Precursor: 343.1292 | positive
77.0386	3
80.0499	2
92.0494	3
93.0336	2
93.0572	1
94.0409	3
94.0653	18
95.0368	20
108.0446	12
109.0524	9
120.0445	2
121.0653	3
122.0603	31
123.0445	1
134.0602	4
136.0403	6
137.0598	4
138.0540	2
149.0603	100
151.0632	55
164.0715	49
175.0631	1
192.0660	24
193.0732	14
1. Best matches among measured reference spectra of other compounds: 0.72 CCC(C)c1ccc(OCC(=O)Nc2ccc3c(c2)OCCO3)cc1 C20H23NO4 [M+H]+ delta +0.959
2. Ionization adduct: [M+H]+
3. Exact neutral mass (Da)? 342.1216
4. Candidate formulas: C11H18N8O3S (-1.0 ppm), C18H18N2O5 (+1.0 ppm), C13H27ClN2O2S2 (+4.9 ppm); 78 CHNOPSFCl formulas within 10 ppm
5. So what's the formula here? C18H18N2O5
6. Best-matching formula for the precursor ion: C18H19N2O5+
7. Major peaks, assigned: 193.0732 C10H11NO3+; 192.0660 C10H10NO3+; 164.0715 C9H10NO2+; 151.0632 C8H9NO2+; 149.0603 C9H9O2+; 122.0603 C7H8NO+; 95.0368 C5H5NO+; 94.0653 C6H8N+
8. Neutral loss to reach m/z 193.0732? C8H8NO2
9. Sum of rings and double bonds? 11
10. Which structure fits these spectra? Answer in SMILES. CC(=O)Nc1ccc(OCC(=O)Nc2ccc3c(c2)OCCO3)cc1
11. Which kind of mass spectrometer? Bruker timsTOF Pro 2
12. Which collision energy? 40 eV
13. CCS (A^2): 190.7
